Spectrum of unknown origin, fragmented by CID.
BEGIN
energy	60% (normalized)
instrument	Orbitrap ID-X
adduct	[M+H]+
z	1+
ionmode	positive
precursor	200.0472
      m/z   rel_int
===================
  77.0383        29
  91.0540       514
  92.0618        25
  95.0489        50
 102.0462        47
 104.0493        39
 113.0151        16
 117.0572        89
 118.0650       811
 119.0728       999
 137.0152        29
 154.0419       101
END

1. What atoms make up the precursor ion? C9H11ClNO2+
2. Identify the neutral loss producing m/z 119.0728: CH2ClO2
3. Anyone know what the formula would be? C9H10ClNO2
4. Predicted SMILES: OC(=O)C(N)Cc1ccccc1Cl
